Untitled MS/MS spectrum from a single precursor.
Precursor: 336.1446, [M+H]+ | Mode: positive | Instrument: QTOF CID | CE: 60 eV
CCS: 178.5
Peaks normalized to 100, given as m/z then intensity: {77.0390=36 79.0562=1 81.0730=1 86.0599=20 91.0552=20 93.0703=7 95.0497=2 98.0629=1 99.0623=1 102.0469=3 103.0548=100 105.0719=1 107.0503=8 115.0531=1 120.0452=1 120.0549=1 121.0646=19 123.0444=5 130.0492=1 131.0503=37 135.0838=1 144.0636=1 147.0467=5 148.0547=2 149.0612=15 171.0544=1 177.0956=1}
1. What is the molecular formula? C17H21NO6
2. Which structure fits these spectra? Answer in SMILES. CCOc1cccc2c1OCC(C(=O)N1CCOC(C(=O)O)C1)C2
